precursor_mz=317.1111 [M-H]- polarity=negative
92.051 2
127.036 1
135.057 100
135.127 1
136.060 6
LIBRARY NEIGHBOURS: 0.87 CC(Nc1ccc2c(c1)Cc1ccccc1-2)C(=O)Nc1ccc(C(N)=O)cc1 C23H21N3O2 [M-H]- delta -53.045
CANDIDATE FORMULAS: C9H18ClF3N6O (+0.3 ppm), C17H16F2N2O2 (+1.2 ppm), C20H18N2S (-2.2 ppm); 55 CHNOPSFCl formulas within 10 ppm
FORMULA: C17H16F2N2O2
FRAGMENTS: 135.057 C7H7N2O-
RDBE: 10
GROUPS: amide; benzene ring; aryl fluoride
SMILES: N(C(=O)CCCc1ccc(F)c(F)c1)c1cccc(C(N)=O)c1
INSTRUMENT: Bruker timsTOF Pro 2
COLLISION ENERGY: 40 eV
CCS: 177.9
